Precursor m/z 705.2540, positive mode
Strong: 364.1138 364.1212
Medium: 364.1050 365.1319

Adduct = [2M+Na]+
Formula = C17H19N5OS
Fragments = 364.1212 C17H19N5NaOS+
Instrument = Bruker timsTOF Pro 2
Collision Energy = 20 eV
Ccs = 259.4
